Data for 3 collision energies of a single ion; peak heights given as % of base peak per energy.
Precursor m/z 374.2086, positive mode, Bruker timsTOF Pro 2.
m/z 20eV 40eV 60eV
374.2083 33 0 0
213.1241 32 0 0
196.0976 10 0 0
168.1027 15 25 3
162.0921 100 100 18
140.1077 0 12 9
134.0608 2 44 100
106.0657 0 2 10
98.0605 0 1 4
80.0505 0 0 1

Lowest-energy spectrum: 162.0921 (C10H12NO+) on top. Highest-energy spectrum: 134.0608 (C8H8NO+) on top.
Precursor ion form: [M+H]+
Give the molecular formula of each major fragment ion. 213.1241 C10H17N2O3+; 168.1027 C9H14NO2+; 162.0921 C10H12NO+; 140.1077 C8H14NO+; 134.0608 C8H8NO+
What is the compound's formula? C20H27N3O4
Give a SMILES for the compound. O=C(NC1CCCOC1c1ccncc1)C1CCC(C(=O)N2CCCC2)O1
